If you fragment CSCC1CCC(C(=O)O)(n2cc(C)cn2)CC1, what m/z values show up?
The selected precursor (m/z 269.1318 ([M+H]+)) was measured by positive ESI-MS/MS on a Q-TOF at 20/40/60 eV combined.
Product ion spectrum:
83.060/1.00; 93.070/0.46; 223.127/0.45; 77.039/0.30; 269.132/0.29; 187.079/0.25; 91.055/0.24; 141.074/0.23; 157.982/0.17; 72.984/0.14; 127.990/0.13; 215.040/0.08; 115.087/0.07; 169.069/0.07; 129.987/0.04
Ion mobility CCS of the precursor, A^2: 162.8
